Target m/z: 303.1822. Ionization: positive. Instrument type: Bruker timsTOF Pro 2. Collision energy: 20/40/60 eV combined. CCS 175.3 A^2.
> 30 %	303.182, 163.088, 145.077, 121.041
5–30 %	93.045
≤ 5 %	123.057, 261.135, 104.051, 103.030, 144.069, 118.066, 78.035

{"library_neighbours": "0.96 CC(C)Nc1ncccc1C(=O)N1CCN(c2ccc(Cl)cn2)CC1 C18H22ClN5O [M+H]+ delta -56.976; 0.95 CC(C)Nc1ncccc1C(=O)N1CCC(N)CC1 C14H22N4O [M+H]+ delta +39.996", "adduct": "[M+H]+", "formula": "C16H22N4O2", "fragments": "163.088 C9H11N2O+, 145.077 C9H9N2+, 123.057 C6H7N2O+, 121.041 C6H5N2O+, 93.045 C5H5N2+", "smiles": "CC(C)Nc1ncccc1C(=O)N1CCCC2C(=O)NCC21"}
